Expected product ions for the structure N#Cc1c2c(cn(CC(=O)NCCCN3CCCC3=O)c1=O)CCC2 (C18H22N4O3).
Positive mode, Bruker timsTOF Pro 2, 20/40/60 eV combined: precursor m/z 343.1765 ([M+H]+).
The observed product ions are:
BEGIN PEAKS
- 343.176 | 7 <C18H23N4O3+>
- 201.066 | 100 <C11H9N2O2+>
- 173.071 | 93 <C10H9N2O+>
- 161.072 | 6 <C9H9N2O+>
- 145.077 | 38 <C9H9N2+>
- 143.118 | 34 <C7H15N2O+>
- 143.061 | 71 <C9H7N2+>
- 126.092 | 18 <C7H12NO+>
- 116.050 | 10 <C8H6N+>
- 98.061 | 5 <C5H8NO+>
END PEAKS
CCS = 178.9
